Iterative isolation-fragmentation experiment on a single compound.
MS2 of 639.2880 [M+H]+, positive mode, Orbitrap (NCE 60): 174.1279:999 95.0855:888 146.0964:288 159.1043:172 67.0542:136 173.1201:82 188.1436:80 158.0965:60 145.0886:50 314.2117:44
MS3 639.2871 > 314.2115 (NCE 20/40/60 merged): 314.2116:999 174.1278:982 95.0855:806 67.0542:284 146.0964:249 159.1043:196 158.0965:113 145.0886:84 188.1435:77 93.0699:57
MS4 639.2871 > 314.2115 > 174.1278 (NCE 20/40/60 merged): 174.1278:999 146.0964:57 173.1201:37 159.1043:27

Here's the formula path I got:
C31H37F6N6O2+ -(C11H9F6N5)-> C20H28NO2+ -(C8H12O2)-> C12H16N+
Q: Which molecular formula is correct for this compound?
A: C31H36F6N6O2
Q: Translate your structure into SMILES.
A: Cc1cc(C)c2c(c1)C(N(Cc1cc(C(F)(F)F)cc(C(F)(F)F)c1)c1nnn(C)n1)CCCN2CC1CCC(C(=O)O)CC1
Q: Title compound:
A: Evacetrapib
